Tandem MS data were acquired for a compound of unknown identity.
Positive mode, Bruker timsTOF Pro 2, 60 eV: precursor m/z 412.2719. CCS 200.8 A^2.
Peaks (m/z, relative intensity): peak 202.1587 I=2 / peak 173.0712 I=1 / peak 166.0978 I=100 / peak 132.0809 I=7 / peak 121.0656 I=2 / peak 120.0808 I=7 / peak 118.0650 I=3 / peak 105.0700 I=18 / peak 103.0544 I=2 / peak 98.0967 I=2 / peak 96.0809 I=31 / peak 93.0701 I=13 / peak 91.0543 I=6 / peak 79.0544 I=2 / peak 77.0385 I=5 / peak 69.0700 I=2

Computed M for [M+H]+: 412.2719 - 1.0073 = 411.2646
The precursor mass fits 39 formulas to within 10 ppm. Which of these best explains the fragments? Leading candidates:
C20H34FN5O3 +0.1 ppm, 98%
C21H38N3O3P -1.1 ppm, 98%
C23H33N5O2 +2.9 ppm, 98%
C18H34ClN9 +5.0 ppm, 99%
C23H33N5O2 or C18H34ClN9? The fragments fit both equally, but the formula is C23H33N5O2 (+2.9 ppm, RDBE 10).
Fragment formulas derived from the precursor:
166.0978 C8H12N3O+, loss of C15H22N2O
132.0809 C9H10N+, loss of C14H24N4O2
120.0808 C8H10N+, loss of C15H24N4O2
105.0700 C8H9+, loss of C15H25N5O2
96.0809 C6H10N+, loss of C17H24N4O2
93.0701 C7H9+, loss of C16H25N5O2
91.0543 C7H7+, loss of C16H27N5O2; benzyl/tropylium
Substructure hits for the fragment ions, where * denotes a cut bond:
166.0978 *Cn1nc2n(c1=O)CCCCC2
120.0808 *Cc1ccccc1CN*
105.0700 *Cc1ccccc1C*
96.0809 *N1CCCC(C)C1
Formula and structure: C23H33N5O2; CC1CCCN(Cc2ccccc2CNC(=O)Cn2nc3n(c2=O)CCCCC3)C1
